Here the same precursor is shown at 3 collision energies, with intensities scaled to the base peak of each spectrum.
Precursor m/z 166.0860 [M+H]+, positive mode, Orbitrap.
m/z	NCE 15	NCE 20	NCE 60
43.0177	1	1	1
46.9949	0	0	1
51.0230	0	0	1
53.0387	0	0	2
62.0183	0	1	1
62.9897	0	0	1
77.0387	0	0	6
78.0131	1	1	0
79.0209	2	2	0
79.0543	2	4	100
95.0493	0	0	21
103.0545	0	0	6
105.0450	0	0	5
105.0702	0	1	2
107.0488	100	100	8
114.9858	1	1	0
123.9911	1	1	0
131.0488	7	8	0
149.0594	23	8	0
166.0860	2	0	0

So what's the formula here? C9H11NO2. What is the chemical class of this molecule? Organic acids and derivatives / Carboxylic acids and derivatives. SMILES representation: c1ccccc1C(N)CC(=O)O.
